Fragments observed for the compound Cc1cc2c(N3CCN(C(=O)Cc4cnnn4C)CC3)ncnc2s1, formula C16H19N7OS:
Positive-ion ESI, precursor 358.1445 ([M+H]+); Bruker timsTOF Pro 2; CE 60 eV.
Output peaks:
+++ [over 30%]: [149.0173 [C7H5N2S+] 192.0594 [C9H10N3S+] 218.0748 [C11H12N3S+]]
++ [5 to 30%]: [122.0065 165.0475 178.0437 [C8H8N3S+] 179.0508 190.0440 [C9H8N3S+]]
Collision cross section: 172.8
